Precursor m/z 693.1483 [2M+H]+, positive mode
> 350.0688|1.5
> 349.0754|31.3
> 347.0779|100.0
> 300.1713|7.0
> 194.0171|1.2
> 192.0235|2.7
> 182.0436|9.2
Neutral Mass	346.0696
Formula	C15H14ClF3N2O2
Instrument	Bruker timsTOF Pro 2
Collision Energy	40 eV
Ccs	240.4
